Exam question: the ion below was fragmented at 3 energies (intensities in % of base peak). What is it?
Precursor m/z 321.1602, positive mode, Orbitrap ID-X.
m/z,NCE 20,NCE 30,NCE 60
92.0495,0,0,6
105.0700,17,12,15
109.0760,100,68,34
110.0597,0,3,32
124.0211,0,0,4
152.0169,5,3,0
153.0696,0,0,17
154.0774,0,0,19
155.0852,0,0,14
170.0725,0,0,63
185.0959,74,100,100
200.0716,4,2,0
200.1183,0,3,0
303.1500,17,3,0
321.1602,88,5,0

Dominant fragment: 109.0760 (C6H9N2+) at low energy, 185.0959 (C13H13O+) at high energy.
{"adduct": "[M+H]+", "fragments": "303.1500 C20H19N2O+, 185.0959 C13H13O+, 170.0725 C12H10O+, 155.0852 C12H11+, 154.0774 C12H10+, 153.0696 C12H9+, 109.0760 C6H9N2+", "formula": "C20H20N2O2", "smiles": "COc1ccc2cc(C(C)C(=O)NCc3ccccn3)ccc2c1"}
